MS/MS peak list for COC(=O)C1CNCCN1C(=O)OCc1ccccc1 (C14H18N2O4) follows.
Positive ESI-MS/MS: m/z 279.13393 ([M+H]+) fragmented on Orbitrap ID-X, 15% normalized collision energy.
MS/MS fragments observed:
(91.05407 100) C7H7+;(143.08138 8) C6H11N2O2+;(175.12295 19) C11H15N2+;(219.11281 3) C12H15N2O2+;(235.14414 34) C13H19N2O2+;
(279.13394 15) C14H19N2O4+
